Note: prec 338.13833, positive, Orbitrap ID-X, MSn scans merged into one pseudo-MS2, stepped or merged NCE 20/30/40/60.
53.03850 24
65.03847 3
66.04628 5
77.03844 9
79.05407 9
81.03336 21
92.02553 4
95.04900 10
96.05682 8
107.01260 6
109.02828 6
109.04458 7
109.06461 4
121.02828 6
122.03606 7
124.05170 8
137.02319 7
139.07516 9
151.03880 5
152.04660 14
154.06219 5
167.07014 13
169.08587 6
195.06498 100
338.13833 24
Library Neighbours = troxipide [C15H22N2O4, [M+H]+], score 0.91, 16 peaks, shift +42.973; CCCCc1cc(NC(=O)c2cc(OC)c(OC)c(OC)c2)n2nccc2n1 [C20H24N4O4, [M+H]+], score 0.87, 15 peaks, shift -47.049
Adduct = [M+H]+
Neutral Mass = 337.1314
Candidate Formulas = C7H22Cl2FN9O (+0.6 ppm), C20H19NO4 (-1.1 ppm), C9H21F2N3O8 (+4.1 ppm), C8H22F2N5O5P (-4.8 ppm); 30 CHNOPSFCl formulas within 5 ppm
Formula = C20H19NO4
Smiles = COc1cc(C(=O)Nc2ccc3ccccc3c2)cc(OC)c1OC
